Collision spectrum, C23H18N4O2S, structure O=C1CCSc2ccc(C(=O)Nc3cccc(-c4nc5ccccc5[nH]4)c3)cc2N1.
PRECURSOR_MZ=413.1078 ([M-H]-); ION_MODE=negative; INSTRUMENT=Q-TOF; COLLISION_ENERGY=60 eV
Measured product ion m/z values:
Abundant [30-100%]: [150.0024,234.0677]
Less abundant [5-30%]: [122.0072,124.0223,178.0325,191.0603,208.0872]
CCS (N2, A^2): 213.1
